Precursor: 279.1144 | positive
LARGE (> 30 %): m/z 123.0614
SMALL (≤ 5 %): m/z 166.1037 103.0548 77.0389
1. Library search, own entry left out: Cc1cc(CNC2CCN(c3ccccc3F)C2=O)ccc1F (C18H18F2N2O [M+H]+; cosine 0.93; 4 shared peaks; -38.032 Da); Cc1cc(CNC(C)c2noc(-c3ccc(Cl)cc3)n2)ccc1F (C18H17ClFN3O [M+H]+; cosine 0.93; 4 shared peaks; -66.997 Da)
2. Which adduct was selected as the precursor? [M+H]+
3. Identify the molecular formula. C14H15FN2O3
4. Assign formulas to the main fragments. 123.0614 C8H8F+, 103.0548 C8H7+
5. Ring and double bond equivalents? 8
6. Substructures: carboxylic acid; tertiary amine; benzene ring; aryl fluoride
7. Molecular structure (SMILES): c1cc(F)c(CN(C)Cc2nc(C(=O)O)co2)cc1C
8. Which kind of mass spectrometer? Bruker timsTOF Pro 2
9. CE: 40 eV
10. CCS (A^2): 162.1
